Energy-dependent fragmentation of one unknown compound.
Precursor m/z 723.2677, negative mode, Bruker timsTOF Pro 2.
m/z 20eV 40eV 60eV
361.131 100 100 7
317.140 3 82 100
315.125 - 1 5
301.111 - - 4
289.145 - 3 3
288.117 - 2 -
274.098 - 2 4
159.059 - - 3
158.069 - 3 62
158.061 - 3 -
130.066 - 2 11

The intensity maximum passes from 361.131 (C20H17N4O3-) at low energy to 317.140 (C19H17N4O-) at high energy.
{"adduct": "[2M-H]-", "formula": "C20H18N4O3", "smiles": "c12ccccc1CN(C(=O)c1ccc(-n3cncn3)cc1C)C(C(=O)O)C2", "name": "2-[2-methyl-4-(1H-1,2,4-triazol-1-yl)benzoyl]-1,2,3,4-tetrahydroisoquinoline-3-carboxylic acid"}
